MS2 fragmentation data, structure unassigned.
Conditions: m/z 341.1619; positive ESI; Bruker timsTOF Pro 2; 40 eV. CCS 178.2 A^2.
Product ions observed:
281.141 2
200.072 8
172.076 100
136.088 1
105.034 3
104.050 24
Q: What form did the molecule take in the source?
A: [M+H]+
Q: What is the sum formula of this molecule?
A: C18H20N4O3
Q: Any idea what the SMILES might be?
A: c1(Cc2nc(-c3ccccc3)oc2C)nc(C(C)(C)NC(C)=O)no1
